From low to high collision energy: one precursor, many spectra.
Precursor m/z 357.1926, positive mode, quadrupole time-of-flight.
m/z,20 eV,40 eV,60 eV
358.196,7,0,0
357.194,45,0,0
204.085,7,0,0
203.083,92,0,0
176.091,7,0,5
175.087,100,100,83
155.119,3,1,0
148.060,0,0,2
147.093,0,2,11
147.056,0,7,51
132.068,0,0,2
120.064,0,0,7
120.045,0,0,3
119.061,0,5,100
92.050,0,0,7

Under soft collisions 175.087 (C10H11N2O+) leads; under hard collisions 119.061 (C7H7N2+) leads.
Q: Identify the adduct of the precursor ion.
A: [M+H]+
Q: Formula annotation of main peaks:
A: 203.083 C11H11N2O2+, 175.087 C10H11N2O+, 147.093 C9H11N2+, 147.056 C8H7N2O+, 119.061 C7H7N2+
Q: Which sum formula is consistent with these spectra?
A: C19H24N4O3
Q: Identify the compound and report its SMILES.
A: CCn1c(=O)n(CC(=O)N2CCCC3C(=O)N(C)CC32)c2ccccc21
